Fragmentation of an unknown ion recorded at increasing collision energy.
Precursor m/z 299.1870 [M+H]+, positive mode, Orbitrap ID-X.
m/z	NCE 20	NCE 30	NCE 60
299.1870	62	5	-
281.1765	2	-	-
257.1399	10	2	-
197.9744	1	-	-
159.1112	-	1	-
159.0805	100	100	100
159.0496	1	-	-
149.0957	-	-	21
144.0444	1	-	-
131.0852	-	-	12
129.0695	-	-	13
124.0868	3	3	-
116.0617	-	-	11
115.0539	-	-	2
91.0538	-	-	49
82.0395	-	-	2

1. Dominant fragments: 159.0805 C11H11O+, 131.0852 C10H11+, 129.0695 C10H9+, 116.0617 C9H8+, 91.0538 C7H7+
2. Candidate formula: C17H22N4O
3. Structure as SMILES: C1CCc2ccc(C(=O)NCc3nncn3C(C)C)cc2C1
